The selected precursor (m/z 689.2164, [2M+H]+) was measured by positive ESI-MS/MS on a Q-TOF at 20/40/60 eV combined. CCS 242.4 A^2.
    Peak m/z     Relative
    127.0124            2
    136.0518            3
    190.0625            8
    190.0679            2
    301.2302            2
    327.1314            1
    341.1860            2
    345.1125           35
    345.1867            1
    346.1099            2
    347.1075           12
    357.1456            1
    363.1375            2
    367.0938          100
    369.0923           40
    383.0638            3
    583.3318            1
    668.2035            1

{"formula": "C17H17ClN4O2", "groups": "amide, benzene ring, pyridine, aryl chloride", "smiles": "n1c2ccccn2c(=O)n1CCC(=O)N(C)Cc1ccc(Cl)cc1"}
